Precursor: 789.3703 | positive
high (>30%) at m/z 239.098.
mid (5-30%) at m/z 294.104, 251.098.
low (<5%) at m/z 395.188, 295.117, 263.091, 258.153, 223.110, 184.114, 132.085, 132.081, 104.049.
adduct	[2M+H]+
formula	C22H23FN4O2
precursor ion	C44H47F2N8O4+
fragments	395.188 C22H24FN4O2+, 294.104 C17H13FN3O+, 251.098 C16H12FN2+, 239.098 C15H12FN2+
smiles	O=C(NCc1cn(-c2ccccc2)nc1-c1ccc(F)cc1)NC1CCCOC1
instrument	Bruker timsTOF Pro 2
collision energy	60 eV
ccs	276.0
